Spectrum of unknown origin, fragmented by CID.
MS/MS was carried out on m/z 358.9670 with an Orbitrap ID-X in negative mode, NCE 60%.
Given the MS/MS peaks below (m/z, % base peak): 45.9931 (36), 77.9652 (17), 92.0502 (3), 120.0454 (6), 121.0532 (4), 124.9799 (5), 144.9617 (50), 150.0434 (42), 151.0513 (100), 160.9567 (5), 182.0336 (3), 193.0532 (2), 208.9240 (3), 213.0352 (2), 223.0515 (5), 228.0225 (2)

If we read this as [M-H]-, the neutral should be 358.9670 + 1.0073 = 359.9743 Da.
Neutral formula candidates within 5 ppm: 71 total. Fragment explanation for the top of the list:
C13H10Cl2N2O4S +1.2 ppm, 100%
C12H10ClN2O5PS +1.7 ppm, 98%
C10H11Cl2FN2O5S -1.9 ppm, 100%
Rather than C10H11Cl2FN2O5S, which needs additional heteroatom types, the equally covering C13H10Cl2N2O4S is selected (+1.2 ppm, RDBE 9).
Main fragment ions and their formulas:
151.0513 C7H7N2O2-, loss of C6H2Cl2O2S
150.0434 C7H6N2O2-, loss of C6H3Cl2O2S
144.9617 C6H3Cl2-, loss of C7H6N2O4S
77.9652 NO2S-, loss of C13H9Cl2NO2
45.9931 NO2-, loss of C13H9Cl2NO2S
Possible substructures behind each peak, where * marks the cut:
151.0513 *Nc1ccc([N+](=O)[O-])cc1C
150.0434 *Nc1ccc([N+](=O)[O-])cc1C
144.9617 *c1cc(Cl)ccc1Cl
77.9652 *NS(*)(=O)=O
What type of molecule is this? Sulfanilides
The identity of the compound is Cc1cc([N+](=O)[O-])ccc1NS(=O)(=O)c1cc(Cl)ccc1Cl, formula C13H10Cl2N2O4S.
